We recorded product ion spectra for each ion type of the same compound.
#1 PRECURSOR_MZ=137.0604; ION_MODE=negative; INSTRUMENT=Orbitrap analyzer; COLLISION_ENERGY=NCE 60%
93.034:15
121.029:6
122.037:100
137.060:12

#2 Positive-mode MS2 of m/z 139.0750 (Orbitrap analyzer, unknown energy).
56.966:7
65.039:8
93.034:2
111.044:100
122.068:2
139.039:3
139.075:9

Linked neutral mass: 138.0677 from 137.0604 as [M-H]-; 138.0677 from 139.0750 as [M+H]+
Which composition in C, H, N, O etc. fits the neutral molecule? C8H10O2
Fragment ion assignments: from the [M+H]+ precursor, 111.044 C6H7O2+
Structure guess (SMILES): Oc1ccc(CC)cc1O
Assigned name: 4-Ethylcatechol
